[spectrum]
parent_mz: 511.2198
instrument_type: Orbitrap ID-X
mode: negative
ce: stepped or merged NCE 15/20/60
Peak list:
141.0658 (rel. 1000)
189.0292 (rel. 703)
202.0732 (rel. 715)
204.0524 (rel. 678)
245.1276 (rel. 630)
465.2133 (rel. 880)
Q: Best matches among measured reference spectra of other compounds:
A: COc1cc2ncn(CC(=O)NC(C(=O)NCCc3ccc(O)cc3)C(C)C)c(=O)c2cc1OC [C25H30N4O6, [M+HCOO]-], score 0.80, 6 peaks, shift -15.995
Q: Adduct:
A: [M+HCOO]-
Q: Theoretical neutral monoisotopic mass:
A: 466.2216
Q: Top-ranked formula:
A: C25H30N4O5
Q: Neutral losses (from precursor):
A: CH2O2 (formic acid from the adduct) to 465.2133
Q: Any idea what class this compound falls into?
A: Amino acids, peptides, and analogues
Q: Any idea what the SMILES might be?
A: COc1cc2ncn(CC(=O)NC(C(=O)NCCc3ccccc3)C(C)C)c(=O)c2cc1OC
